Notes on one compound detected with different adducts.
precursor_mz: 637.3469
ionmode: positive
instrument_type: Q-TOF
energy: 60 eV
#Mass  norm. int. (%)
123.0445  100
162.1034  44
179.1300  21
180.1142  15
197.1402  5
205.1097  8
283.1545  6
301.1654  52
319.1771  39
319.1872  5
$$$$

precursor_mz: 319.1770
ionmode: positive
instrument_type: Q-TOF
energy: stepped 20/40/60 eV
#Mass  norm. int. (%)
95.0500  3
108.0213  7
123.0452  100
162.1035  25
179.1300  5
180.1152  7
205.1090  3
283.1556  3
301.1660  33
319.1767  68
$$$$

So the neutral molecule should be 318.1698 from 637.3469 as [2M+H]+; 318.1697 from 319.1770 as [M+H]+.
formula: C16H22N4O3
fragments: from the [M+H]+ precursor, 301.1660 C16H21N4O2+, 180.1152 C9H14N3O+, 179.1300 C9H15N4+, 162.1035 C9H12N3+, 123.0452 C7H7O2+
smiles: CCc1occc1C(=O)NCC1CC(c2nncn2C)CC1O
